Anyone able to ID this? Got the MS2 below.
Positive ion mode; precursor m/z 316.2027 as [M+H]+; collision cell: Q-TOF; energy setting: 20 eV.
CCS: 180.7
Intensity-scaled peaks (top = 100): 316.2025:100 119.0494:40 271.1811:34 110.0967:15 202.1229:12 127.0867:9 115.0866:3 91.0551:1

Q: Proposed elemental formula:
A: C18H25N3O2
Q: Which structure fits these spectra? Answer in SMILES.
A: NC(=O)C1CCCN1C1CCN(C(=O)c2ccccc2C)CC1
